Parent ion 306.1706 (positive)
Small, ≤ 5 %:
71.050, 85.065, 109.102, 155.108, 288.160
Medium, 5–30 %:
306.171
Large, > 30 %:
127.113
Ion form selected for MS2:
[M+H]+
Candidate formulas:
C17H23NO4 (+2.0 ppm), C11H24N5O3P (+5.4 ppm), C18H24FNS (+6.5 ppm), C8H22F3N7S (+7.8 ppm); 18 CHNOPSFCl formulas within 10 ppm
Elemental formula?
C17H23NO4
What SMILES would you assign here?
CC(C)(C(=O)NCc1cccc(C(=O)O)c1)C1CCCCO1
Instrument:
Bruker timsTOF Pro 2
Collision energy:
20 eV
CCS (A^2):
173.8
